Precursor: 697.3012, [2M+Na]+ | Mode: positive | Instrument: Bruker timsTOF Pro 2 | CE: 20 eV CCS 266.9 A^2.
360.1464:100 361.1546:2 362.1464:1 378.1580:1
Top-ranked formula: C17H24ClN3O2.
